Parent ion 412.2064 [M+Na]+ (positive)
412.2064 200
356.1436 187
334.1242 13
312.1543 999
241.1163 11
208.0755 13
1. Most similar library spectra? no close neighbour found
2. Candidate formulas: C18H27N7O3 (-0.9 ppm), C15H33F2N3O4S (+3.1 ppm), C13H30F3N7OS (-3.3 ppm); 27 CHNOPSFCl formulas within 5 ppm
3. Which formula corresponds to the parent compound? C18H27N7O3
4. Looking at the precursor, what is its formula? C18H27N7NaO3+
5. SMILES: CC(C)(C)OC(=O)NC(C)C(=O)NCc1nnc2ccc(N3CCCC3)nn12
6. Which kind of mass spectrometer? Orbitrap ID-X
7. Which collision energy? stepped or merged NCE 20/30/60
